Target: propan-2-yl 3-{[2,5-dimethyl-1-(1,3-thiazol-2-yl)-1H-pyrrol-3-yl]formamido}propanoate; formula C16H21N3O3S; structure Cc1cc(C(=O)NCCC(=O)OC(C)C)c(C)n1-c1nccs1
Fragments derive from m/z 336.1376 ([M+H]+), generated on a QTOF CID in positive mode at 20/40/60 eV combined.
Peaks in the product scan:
#                ProductMz        rel. int. (%)    Ion
-------------------------------------------------------------------
1                133.0769         4                C8H9N2+
2                136.0222         3
3                150.0381         4
4                164.0176         3
5                177.0488         9                C9H9N2S+
6                205.0436         100              C10H9N2OS+
7                207.0399         5
Collision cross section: 183.9
